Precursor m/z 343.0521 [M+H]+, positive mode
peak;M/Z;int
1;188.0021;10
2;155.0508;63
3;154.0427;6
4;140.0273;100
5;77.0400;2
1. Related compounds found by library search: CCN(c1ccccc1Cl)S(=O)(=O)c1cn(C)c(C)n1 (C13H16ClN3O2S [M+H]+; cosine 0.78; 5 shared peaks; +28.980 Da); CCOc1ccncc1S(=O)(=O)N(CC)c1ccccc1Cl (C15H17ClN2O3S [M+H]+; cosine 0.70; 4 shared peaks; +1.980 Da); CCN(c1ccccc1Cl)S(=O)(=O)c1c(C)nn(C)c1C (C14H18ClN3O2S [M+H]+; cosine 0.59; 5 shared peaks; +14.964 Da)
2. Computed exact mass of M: 342.0441
3. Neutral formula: C14H15ClN2O4S
4. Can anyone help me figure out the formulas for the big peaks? 188.0021 C6H6NO4S+, 154.0427 C8H9ClN+, 140.0273 C7H7ClN+
5. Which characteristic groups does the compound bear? carboxylic acid, aniline nitrogen, sulfonamide, benzene ring, aryl chloride
6. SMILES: CCN(c1ccccc1Cl)S(=O)(=O)c1cc(C(=O)O)n(C)c1
7. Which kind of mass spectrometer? Bruker timsTOF Pro 2
8. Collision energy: stepped 20/40/60 eV
9. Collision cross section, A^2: 165.7
